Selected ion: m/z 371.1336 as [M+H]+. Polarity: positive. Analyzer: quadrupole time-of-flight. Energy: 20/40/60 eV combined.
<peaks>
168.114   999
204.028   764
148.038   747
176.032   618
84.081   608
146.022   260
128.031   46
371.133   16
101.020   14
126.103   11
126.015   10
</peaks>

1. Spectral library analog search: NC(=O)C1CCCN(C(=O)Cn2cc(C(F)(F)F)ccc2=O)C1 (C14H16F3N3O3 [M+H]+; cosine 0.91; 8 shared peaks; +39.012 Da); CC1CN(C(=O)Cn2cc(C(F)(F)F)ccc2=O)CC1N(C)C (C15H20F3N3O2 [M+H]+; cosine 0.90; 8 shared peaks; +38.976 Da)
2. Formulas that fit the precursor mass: C16H17F3N4O3 (+2.8 ppm), C11H18ClF3N8O (+5.1 ppm), C9H22F4N6OS2 (+8.3 ppm), C13H26N2O6S2 (+8.4 ppm), C17H23ClN2O5 (-8.7 ppm); 113 CHNOPSFCl formulas within 10 ppm
3. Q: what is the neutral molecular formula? C16H17F3N4O3
4. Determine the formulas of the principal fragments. 204.028 C8H5F3NO2+, 176.032 C7H5F3NO+, 148.038 C6H5F3N+, 146.022 C6H3F3N+, 84.081 C5H10N+
5. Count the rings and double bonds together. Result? 9
6. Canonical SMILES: Cc1nc(C2CCCCN2C(=O)Cn2cccc(C(F)(F)F)c2=O)no1
